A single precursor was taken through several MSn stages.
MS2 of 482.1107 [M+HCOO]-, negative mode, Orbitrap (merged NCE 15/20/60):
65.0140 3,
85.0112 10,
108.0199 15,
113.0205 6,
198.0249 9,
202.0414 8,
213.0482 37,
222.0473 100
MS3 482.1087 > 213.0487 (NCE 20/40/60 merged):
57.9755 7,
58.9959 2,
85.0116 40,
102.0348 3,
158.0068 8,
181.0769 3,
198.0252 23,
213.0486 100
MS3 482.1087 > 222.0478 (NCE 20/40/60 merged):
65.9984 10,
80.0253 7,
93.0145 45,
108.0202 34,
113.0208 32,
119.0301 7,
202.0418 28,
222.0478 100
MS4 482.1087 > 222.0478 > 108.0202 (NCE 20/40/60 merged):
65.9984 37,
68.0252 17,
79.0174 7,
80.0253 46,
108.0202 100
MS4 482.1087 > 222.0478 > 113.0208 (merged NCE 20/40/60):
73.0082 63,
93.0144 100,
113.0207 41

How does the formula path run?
C23H18F2N5O3S- -(C11H9F2N3O3)-> C12H9N2S-
Q: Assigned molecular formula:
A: C22H17F2N5OS
Q: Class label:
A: Benzenoids > Benzene and substituted derivatives > Phenylpropanes
Q: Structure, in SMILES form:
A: CC(c1nc(-c2ccc(C#N)cc2)cs1)C(O)(Cn1cncn1)c1cc(F)ccc1F
Q: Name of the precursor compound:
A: Isavuconazole
